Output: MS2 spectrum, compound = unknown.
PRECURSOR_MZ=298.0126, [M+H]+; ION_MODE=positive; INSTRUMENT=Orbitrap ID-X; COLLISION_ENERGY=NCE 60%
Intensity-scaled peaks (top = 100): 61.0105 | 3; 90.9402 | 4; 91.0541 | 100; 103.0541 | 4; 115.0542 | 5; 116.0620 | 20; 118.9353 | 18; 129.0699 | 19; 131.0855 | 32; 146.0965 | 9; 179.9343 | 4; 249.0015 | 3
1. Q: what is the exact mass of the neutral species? 297.0049
2. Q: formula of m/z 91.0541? C7H7+
3. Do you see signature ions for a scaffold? 91.0541 = benzyl/tropylium
4. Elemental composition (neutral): C13H12ClNOS2
5. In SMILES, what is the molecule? CC1c2ccccc2CCN1c1ssc(=O)c1Cl
